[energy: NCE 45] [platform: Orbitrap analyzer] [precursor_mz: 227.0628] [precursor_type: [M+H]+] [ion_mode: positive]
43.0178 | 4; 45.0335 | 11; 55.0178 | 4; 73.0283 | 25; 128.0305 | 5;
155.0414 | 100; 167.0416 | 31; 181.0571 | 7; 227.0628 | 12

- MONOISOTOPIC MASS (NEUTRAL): 226.0554
- Fragment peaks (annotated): 167.0416 C8H5F2N2+, 155.0414 C7H5F2N2+, 73.0283 C3H5O2+
- What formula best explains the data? C10H8F2N2O2
- How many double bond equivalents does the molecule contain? 7
- Tentative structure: O=C(O)CCn1cnc2cc(F)c(F)cc21
